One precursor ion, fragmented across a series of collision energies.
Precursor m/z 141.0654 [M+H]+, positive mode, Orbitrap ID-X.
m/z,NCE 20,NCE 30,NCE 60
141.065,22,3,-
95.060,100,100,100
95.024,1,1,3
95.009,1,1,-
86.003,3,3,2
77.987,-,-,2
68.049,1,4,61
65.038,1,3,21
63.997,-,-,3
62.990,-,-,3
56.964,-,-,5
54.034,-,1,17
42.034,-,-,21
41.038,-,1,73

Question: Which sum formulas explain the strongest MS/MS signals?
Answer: 95.060 C5H7N2+
Question: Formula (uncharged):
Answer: C6H8N2O2
Question: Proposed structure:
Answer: Cc1cnn(CC(=O)O)c1
